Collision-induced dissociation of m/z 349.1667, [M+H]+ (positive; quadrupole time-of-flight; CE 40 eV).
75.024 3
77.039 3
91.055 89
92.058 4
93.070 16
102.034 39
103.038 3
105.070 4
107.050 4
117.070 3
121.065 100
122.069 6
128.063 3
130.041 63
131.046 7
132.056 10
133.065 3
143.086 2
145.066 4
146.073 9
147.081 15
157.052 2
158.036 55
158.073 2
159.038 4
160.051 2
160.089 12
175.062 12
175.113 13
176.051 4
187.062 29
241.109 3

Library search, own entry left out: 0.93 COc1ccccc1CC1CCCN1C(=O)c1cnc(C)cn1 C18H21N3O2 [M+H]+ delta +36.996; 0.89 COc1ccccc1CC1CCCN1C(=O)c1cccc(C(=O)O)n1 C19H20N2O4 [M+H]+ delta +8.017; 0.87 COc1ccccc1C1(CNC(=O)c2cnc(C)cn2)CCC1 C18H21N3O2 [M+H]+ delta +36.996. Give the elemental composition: C20H20N4O2. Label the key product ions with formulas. 130.041 C7H4N3+; 121.065 C8H9O+; 91.055 C7H7+. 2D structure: COc1ccccc1C1CCCCN1C(=O)c1nnc2ccccc2n1. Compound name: 3-[2-(2-methoxyphenyl)piperidine-1-carbonyl]-1,2,4-benzotriazine.
